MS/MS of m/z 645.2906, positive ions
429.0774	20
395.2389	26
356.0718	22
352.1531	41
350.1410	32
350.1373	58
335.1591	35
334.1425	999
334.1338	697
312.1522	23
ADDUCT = [2M+Na]+
NEUTRAL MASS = 311.1495
FORMULA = C15H17N7O
PRECURSOR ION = C30H34N14NaO2+
INSTRUMENT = Bruker timsTOF Pro 2
COLLISION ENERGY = 40 eV
CCS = 238.1
